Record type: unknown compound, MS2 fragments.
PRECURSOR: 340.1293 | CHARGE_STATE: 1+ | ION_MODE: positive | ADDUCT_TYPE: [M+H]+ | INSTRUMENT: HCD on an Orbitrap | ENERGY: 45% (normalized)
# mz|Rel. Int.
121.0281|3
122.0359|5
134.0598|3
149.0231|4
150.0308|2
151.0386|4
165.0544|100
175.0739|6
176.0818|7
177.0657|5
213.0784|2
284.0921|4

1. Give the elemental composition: C18H17N3O4
2. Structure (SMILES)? COc1cccc(C(=O)Nc2ccc(-c3nnc(C)o3)cc2)c1OC
